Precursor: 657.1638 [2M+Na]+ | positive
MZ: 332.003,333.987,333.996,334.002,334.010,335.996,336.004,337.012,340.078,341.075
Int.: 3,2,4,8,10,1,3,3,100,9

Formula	C14H14F3NO4
Instrument	Bruker timsTOF Pro 2
Collision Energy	40 eV
Ccs	224.8
